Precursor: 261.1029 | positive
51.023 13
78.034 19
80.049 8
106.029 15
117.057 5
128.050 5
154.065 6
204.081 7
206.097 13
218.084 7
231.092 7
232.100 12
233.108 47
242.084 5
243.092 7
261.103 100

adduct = [M+H]+
candidate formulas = C9H14ClFN6 (+1.4 ppm), C14H13FN2O2 (-1.9 ppm), C17H12N2O (+2.5 ppm), C6H15ClF2N6O (-3.0 ppm), C15H17O2P (-3.8 ppm); 11 CHNOPSFCl formulas within 5 ppm
formula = C17H12N2O
precursor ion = C17H13N2O+
class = Organoheterocyclic compounds / Quinolines and derivatives
smiles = O=C(C=Cc1ccc2ccccc2n1)c1ccncc1
instrument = Orbitrap ID-X, MSn scans merged into one pseudo-MS2
collision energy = merged NCE 20/40/45/60
